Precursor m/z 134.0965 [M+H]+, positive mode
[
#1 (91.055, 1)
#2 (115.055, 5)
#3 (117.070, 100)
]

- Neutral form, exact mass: 133.0891
- Possible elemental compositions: C9H11N (+0.6 ppm)
- Which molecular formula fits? C9H11N
- Can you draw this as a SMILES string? C1(N)CC1c1ccccc1
- Best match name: tranylcypromine
- MS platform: Orbitrap ID-X
- CE: NCE 15
